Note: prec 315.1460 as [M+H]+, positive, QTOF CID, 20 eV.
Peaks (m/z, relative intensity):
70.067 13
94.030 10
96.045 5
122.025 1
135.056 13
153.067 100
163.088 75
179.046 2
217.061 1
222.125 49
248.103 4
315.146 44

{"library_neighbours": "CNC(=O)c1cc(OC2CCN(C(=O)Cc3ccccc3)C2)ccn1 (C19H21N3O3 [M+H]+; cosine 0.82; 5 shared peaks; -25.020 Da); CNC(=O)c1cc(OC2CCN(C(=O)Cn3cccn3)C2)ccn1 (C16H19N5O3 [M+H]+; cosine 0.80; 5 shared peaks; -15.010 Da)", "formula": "C16H18N4O3", "fragments": "222.125 C11H16N3O2+; 163.088 C9H11N2O+; 153.067 C7H9N2O2+", "smiles": "CNC(=O)c1cc(OC2CCN(C(=O)c3ccc[nH]3)C2)ccn1", "name": "N-methyl-4-{[1-(1H-pyrrole-2-carbonyl)pyrrolidin-3-yl]oxy}pyridine-2-carboxamide"}
